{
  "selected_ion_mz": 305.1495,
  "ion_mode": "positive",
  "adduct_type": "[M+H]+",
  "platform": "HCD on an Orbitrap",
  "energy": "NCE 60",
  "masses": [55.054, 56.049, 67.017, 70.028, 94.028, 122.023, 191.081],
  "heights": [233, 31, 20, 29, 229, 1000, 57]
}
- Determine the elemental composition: C16H20N2O4
- Formula, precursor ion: C16H21N2O4+
- Assign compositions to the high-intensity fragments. 191.081 C10H11N2O2+, 122.023 C6H4NO2+, 94.028 C5H4NO+, 56.049 C3H6N+, 55.054 C4H7+
- RDBE: 8
- Top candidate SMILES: COC(=O)C1CCCN1C(=O)c1ccnc(OCC2CC2)c1
